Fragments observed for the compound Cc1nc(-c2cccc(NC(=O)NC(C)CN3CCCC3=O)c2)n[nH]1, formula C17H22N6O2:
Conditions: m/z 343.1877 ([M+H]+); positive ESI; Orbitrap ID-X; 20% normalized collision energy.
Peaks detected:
126.0911 8 / 143.1177 12 / 169.0971 40 /
175.0978 100
